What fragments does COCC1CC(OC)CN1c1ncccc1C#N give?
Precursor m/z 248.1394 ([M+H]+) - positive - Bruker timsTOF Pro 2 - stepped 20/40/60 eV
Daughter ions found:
ProductMz:
71.0494 76.0183 78.0340 97.0649 103.0293 105.0449 132.0559 142.0530 144.0559 157.0731 158.0725 168.0666 169.0656 176.0820 182.0713 183.0789 184.0871 216.1135 248.1398
rel. int.:
4 4 3 4 24 5 9 3 59 5 4 5 4 3 4 8 30 100 14
CCS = 154.0
